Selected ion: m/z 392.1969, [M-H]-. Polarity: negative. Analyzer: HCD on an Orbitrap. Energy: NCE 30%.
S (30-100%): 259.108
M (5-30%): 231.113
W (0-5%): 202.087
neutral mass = 393.2052
formula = C23H27N3O3
precursor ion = C23H26N3O3-
fragments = 259.108 C14H15N2O3-; 231.113 C13H15N2O2-; 202.087 C12H12NO2-
smiles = CCc1ccccc1N1CC(C(=O)Nc2ccc(CC(=O)N(C)C)cc2)CC1=O
